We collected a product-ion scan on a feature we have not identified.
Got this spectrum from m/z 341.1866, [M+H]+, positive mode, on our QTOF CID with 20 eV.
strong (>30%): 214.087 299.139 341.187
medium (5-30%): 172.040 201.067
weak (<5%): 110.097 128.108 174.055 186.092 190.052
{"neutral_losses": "C3H6 (propene) to 299.139", "formula": "C20H24N2O3", "smiles": "CCCOc1nc2ccccc2cc1C(=O)N1CCC2OCCC2C1"}
